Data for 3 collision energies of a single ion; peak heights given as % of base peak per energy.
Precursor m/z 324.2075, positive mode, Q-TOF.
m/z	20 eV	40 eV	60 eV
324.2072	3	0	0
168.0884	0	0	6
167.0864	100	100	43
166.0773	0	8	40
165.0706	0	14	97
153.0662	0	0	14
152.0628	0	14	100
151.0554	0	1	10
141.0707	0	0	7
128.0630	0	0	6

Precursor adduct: [M+H]+
MS2 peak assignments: 167.0864 C13H11+; 165.0706 C13H9+
Elemental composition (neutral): C20H25N3O
Predicted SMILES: CC(C(N)=O)N1CCN(C(c2ccccc2)c2ccccc2)CC1
